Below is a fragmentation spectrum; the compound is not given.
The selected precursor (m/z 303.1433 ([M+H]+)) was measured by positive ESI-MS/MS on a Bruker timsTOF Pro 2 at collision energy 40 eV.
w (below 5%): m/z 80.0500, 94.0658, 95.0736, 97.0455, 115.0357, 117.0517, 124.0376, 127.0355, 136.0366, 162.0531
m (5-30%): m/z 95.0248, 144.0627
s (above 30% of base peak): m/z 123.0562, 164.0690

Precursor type [M+H]+; M(neutral) = 303.1433 - 1.0073 = 302.1360 Da.
Candidates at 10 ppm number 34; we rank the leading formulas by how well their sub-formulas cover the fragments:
C13H17F3N4O +1.9 ppm, 100%
C10H18F4N4O2 -1.9 ppm, 98%
C11H14N10O +2.7 ppm, 98%
The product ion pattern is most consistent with C13H17F3N4O (mass error +1.9 ppm, RDBE 6).
The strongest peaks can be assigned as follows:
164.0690 C7H9F3N+, loss of C6H9N3O
123.0562 C6H7N2O+, loss of C7H11F3N2
95.0248 C4H3N2O+, loss of C9H15F3N2
The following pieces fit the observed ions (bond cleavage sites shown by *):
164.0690 *CC12CNCC1(C(F)(F)F)C2
123.0562 *C(=O)c1ccn(CC)n1
95.0248 *C(=O)c1ccn(*)n1
So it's CCn1ccc(C(=O)NCC23CNCC2(C(F)(F)F)C3)n1, which fits C13H17F3N4O.
